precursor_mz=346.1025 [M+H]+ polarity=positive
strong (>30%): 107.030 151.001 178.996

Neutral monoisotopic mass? 345.0947. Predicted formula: C17H16FN3O2S. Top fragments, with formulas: 178.996 C9H4FOS+; 151.001 C8H4FS+. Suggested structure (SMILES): O=C(c1cc2cc(F)ccc2s1)N1CCCCCC1c1ncon1. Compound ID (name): 1-(5-fluoro-1-benzothiophene-2-carbonyl)-2-(1,2,4-oxadiazol-3-yl)azepane. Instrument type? Bruker timsTOF Pro 2. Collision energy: 60 eV. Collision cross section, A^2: 175.8.
